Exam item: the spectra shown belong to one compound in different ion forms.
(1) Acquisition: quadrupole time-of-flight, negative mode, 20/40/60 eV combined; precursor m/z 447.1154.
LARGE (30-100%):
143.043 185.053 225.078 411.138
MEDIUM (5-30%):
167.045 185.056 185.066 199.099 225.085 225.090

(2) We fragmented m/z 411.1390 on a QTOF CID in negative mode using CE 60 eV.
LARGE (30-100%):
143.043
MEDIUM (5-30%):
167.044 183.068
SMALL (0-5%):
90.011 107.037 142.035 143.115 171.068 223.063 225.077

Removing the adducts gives 412.1460 from 447.1154 as [M+Cl]-; 412.1463 from 411.1390 as [M-H]-.
{"formula": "C20H18F2N6O2", "fragments": "from the [M+Cl]- precursor, 411.138 C20H17F2N6O2-; 225.085 C11H11F2N2O-; 225.078 C12H9N4O-; 199.099 C11H11N4-; 143.043 C6H5F2N2-", "smiles": "CC(=O)Nc1cc(F)c(F)cc1NC(=O)CCc1c(C)nc2c(C#N)cnn2c1C"}
